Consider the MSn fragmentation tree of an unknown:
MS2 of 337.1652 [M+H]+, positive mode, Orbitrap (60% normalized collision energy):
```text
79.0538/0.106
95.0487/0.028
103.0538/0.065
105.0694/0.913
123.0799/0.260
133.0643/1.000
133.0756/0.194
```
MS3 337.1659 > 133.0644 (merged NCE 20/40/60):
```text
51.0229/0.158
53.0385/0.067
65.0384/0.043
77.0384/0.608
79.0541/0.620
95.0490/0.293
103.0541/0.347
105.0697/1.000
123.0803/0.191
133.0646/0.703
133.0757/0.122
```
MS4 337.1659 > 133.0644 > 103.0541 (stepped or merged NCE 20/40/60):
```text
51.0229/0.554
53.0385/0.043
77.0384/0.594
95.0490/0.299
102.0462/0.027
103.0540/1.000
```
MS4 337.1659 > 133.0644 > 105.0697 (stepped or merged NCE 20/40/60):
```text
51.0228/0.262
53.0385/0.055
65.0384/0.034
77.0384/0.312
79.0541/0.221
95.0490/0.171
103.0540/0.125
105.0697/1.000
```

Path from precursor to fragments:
C19H21N4O2+ -(C10H12N4O)-> C9H9O+ -(CH2O)-> C8H7+
C19H21N4O2+ -(C10H12N4O)-> C9H9O+ -(CO)-> C8H9+
Question: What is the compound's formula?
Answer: C19H20N4O2
Question: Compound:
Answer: 1-(2,5-DIMETHYLBENZOYL)-4-{[1,3]OXAZOLO[5,4-B]PYRIDIN-2-YL}PIPERAZINE
Question: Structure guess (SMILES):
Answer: Cc1ccc(C)c(C(=O)N2CCN(c3nc4cccnc4o3)CC2)c1
